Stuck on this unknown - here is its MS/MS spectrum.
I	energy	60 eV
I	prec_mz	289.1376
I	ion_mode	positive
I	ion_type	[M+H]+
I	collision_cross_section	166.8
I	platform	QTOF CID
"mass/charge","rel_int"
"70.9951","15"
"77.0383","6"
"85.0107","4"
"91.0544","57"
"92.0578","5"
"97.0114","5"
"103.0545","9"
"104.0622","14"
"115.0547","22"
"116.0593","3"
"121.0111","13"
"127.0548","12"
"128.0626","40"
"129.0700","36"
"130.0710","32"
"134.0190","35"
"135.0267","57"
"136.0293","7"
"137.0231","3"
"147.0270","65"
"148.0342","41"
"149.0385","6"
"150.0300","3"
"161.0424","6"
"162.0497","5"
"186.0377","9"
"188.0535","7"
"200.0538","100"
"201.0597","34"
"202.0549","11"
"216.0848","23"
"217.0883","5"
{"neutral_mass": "288.1296", "formula": "C16H20N2OS", "smiles": "CCc1sc(CCN(C)C(C)=O)nc1-c1ccccc1"}
